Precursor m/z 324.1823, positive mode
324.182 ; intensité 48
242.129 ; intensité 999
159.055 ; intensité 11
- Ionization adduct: [M+H]+
- Neutral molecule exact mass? 323.1746
- Which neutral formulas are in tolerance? C15H30FNOS2 (-0.8 ppm), C18H21N5O (+1.3 ppm), C18H29NS2 (+2.7 ppm), C16H26N3O2P (-3.8 ppm); 10 CHNOPSFCl formulas within 5 ppm
- Deduce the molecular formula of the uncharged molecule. C18H21N5O
- For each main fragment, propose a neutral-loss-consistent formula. 242.129 C14H16N3O+
- how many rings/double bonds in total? 11
- Propose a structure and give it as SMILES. n1cn(C)c2ccc(C(=O)N3CCCC3Cn3ccnc3C)cc12
- MS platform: Orbitrap ID-X
- Which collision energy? 20% (normalized)
